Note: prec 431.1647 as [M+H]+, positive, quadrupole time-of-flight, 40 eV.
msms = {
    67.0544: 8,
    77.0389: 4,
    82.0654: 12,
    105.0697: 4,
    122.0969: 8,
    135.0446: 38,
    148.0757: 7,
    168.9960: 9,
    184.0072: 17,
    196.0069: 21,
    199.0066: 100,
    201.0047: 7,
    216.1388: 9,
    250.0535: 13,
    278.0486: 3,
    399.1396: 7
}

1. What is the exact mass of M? 430.1562
2. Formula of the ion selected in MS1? C22H27N2O5S+
3. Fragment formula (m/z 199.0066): C8H7O4S+
4. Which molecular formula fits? C22H26N2O5S
5. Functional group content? ester, amide, methoxy, sulfonamide, benzene ring, piperidine
6. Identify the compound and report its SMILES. COC(=O)c1ccccc1S(=O)(=O)N1CCC(C(=O)Nc2cc(C)ccc2C)CC1
